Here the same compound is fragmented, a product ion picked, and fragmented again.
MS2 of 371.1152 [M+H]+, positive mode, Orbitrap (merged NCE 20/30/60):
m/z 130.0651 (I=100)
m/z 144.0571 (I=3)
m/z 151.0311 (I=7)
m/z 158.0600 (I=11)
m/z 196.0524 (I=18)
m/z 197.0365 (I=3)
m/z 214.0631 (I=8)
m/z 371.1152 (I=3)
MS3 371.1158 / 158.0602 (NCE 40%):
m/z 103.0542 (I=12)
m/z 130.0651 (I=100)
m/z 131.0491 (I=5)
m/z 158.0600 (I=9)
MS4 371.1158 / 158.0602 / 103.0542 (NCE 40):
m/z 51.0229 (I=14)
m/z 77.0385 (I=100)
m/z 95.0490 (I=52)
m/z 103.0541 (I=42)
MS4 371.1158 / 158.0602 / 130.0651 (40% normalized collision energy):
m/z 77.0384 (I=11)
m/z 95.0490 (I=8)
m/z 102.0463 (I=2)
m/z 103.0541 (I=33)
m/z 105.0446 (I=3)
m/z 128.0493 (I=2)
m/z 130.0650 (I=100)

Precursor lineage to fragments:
C20H20ClN2O3+, minus C10H12ClNO2 gives C10H8NO+, minus C2HNO gives C8H7+
C20H20ClN2O3+, minus C10H12ClNO2 gives C10H8NO+, minus CO gives C9H8N+
Question: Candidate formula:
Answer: C20H19ClN2O3
Question: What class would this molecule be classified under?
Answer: Organic acids and derivatives > Carboxylic acids and derivatives > Amino acids, peptides, and analogues
Question: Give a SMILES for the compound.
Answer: O=C(O)CC(CNC(=O)Cc1c[nH]c2ccccc12)c1ccc(Cl)cc1
